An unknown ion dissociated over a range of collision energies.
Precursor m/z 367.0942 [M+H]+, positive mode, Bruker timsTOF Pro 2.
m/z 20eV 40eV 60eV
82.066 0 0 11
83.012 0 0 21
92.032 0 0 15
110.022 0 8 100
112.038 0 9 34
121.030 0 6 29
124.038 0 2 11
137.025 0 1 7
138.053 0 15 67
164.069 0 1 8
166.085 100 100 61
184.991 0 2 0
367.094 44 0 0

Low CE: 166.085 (C7H11F3N+) most intense. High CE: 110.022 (C3H3F3N+) most intense.
Fragments: 166.085 C7H11F3N+; 138.053 C5H7F3N+; 112.038 C3H5F3N+; 110.022 C3H3F3N+; 92.032 C3H4F2N+; 82.066 C5H8N+
Formula: C14H17F3N2O4S
Smiles: O=S(=O)(NC1CCN(CC(F)(F)F)CC1)c1ccc2c(c1)OCO2
